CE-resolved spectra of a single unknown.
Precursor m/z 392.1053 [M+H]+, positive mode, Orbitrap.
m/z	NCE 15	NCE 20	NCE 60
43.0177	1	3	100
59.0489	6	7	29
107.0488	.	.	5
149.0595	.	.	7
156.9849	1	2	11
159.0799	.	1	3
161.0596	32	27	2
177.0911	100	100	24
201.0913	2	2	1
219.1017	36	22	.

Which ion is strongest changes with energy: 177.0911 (C11H13O2+) at the low end, 43.0177 (C2H3O+) at the high end.
Formula	C20H19ClFNO4
Smiles	CC(=O)c1ccc2c(c1)C(NC(=O)c1ccc(F)c(Cl)c1)C(O)C(C)(C)O2
Name	Tonabersat
